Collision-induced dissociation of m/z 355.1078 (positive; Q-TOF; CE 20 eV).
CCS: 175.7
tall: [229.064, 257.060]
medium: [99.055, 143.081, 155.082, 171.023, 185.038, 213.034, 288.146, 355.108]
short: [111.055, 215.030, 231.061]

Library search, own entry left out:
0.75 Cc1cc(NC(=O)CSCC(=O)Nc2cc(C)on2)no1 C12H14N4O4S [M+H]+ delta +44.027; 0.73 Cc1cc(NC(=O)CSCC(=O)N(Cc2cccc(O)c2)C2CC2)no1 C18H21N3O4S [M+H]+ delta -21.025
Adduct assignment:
[M+H]+
Which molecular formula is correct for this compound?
C14H18N4O5S
If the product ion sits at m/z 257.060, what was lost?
C4H6N2O
Compound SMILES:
CCN(C(=O)CSCC(=O)Nc1cc(C)on1)C1CC(=O)NC1=O
Identify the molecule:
N-(2,5-dioxopyrrolidin-3-yl)-N-ethyl-2-({[(5-methyl-1,2-oxazol-3-yl)carbamoyl]methyl}sulfanyl)acetamide
